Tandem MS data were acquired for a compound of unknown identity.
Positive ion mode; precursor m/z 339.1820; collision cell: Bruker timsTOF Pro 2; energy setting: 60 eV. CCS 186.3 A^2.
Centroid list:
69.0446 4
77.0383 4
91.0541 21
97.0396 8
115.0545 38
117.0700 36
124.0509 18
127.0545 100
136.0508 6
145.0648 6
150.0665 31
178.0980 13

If [M+H]+ is correct, the neutral compound is 339.1820 - 1.0073 = 338.1747 Da.
Elemental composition C19H22N4O2 (+1.3 ppm, RDBE 11), picked from 39 formulas within 10 ppm.
Sub-formulas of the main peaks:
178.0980 C9H12N3O+, loss of C10H11NO
150.0665 C7H8N3O+, loss of C12H15NO
136.0508 C6H6N3O+, loss of C13H17NO
127.0545 C10H7+, loss of C9H16N4O2
124.0509 C5H6N3O+, loss of C14H17NO
117.0700 C9H9+, loss of C10H14N4O2
115.0545 C9H7+, loss of C10H16N4O2
97.0396 C4H5N2O+, loss of C15H18N2O
91.0541 C7H7+, loss of C12H16N4O2; benzyl/tropylium
Suggested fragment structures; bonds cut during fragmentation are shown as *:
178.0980 *C1CCCN(c2ncc[nH]c2=O)C1
117.0700 *C1CC1c1ccccc1
115.0545 *C1CC1c1ccccc1
97.0396 *c1ncc[nH]c1=O
Match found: C19H22N4O2 / O=C(NC1CCCN(c2ncc[nH]c2=O)C1)C1CC1c1ccccc1
